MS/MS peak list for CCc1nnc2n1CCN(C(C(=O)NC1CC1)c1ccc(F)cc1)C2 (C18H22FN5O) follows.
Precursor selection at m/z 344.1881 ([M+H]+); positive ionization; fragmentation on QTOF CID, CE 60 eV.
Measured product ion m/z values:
+++ (over 30%)	109.0464 [C7H6F+], 121.0456 [C8H6F+], 122.0493, 124.0876, 127.0550, 137.0828, 146.0533 [C10H7F+], 147.0608 [C10H8F+], 148.0561 [C9H7FN+], 151.0984
++ (5 to 30%)	110.0720, 152.1058
